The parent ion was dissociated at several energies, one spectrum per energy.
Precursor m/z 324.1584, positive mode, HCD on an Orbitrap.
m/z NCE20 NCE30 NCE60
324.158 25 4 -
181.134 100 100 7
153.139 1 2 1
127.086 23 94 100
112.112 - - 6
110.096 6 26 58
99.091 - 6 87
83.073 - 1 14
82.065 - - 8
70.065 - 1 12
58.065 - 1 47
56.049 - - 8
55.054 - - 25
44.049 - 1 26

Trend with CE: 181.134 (C10H17N2O+) dominant early, 127.086 (C6H11N2O+) dominant late.
Question: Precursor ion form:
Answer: [M+H]+
Question: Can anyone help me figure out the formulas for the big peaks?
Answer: 181.134 C10H17N2O+, 127.086 C6H11N2O+, 110.096 C7H12N+, 99.091 C5H11N2+, 83.073 C5H9N+, 70.065 C4H8N+, 58.065 C3H8N+, 55.054 C4H7+
Question: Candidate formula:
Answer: C15H22ClN5O
Question: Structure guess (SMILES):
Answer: N(C)(c1ncc(Cl)cn1)C1CCN(C2CCN(C)C2=O)CC1
